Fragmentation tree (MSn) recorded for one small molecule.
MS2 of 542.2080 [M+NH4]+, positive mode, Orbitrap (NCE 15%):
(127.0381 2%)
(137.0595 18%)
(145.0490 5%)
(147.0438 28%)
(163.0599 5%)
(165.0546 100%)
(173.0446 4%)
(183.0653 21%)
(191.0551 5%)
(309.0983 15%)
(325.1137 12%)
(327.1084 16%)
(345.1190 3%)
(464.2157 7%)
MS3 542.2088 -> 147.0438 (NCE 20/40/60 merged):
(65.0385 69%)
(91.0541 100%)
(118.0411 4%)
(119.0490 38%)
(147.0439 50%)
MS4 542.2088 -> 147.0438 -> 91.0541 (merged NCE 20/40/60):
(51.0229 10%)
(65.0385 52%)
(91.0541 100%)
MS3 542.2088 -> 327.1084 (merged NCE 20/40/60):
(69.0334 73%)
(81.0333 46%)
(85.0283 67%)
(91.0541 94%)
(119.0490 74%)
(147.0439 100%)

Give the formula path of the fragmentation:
C21H36NO15+ -(C12H29NO13)-> C9H7O2+ -(C2O2)-> C7H7+
C21H36NO15+ -(C6H17NO7)-> C15H19O8+
{"formula": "C21H32O15", "name": "Rehmannioside A", "smiles": "OCC1OC(OCC2OC(OC3OC=CC4C(O)C5OC5(CO)C34)C(O)C(O)C2O)C(O)C(O)C1O", "reported_from": "Rehmannia glutinosa"}
